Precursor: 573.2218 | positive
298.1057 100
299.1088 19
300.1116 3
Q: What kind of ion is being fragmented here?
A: [2M+Na]+
Q: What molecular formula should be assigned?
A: C15H17NO4
Q: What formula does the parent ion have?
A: C30H34N2NaO8+
Q: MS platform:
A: Bruker timsTOF Pro 2
Q: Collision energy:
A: stepped 20/40/60 eV
Q: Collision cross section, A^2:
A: 221.3
